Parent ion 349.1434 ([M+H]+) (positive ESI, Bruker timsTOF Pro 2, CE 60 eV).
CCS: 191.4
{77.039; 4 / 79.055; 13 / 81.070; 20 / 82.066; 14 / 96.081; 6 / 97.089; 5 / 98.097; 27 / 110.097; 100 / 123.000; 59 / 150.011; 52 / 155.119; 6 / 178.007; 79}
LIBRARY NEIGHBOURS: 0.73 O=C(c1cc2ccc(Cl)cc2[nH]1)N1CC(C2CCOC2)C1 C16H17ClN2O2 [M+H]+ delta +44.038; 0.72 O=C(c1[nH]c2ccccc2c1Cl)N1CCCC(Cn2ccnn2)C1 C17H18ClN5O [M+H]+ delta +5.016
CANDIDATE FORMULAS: C17H21ClN4O2 (+2.4 ppm), C15H26ClN2O3P (-2.4 ppm), C23H21FS (+3.8 ppm), C9H26Cl2N8S (-4.9 ppm), C10H15F3N10O (-6.1 ppm); 81 CHNOPSFCl formulas within 10 ppm
FORMULA: C17H21ClN4O2
DIAGNOSTIC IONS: 77.039 = phenyl
SMILES: CC1C(NC(=O)c2cc3cc(Cl)ccc3[nH]2)CCCN1CC(N)=O
